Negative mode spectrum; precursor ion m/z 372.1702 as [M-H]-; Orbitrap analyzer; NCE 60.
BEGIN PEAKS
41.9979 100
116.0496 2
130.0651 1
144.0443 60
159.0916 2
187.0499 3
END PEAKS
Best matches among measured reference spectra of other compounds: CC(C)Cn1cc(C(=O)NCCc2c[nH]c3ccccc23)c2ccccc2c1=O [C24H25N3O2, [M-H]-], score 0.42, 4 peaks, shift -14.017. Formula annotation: C23H23N3O2. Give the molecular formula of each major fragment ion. 187.0499 C10H7N2O2-; 144.0443 C9H6NO-; 41.9979 CNO-. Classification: Isoquinolines and derivatives / Isoquinolones and derivatives. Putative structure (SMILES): CC(C)n1cc(C(=O)NCCc2c[nH]c3ccccc23)c2ccccc2c1=O.
